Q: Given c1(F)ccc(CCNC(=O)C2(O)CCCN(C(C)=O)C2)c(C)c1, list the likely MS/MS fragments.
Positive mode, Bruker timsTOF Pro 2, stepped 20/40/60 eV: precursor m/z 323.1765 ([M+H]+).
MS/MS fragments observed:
| 84.082 | 23 |
| 91.055 | 4 |
| 100.076 | 16 |
| 109.046 | 2 |
| 110.061 | 8 |
| 115.055 | 10 |
| 117.071 | 8 |
| 126.092 | 4 |
| 137.077 | 36 |
| 142.087 | 3 |
| 154.104 | 4 |
| 263.156 | 20 |
| 281.166 | 100 |
| 305.166 | 4 |
| 323.177 | 41 |
